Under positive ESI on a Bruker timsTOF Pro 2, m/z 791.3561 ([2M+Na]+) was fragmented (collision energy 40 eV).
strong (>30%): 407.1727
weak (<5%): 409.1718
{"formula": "C17H28N4O4S"}
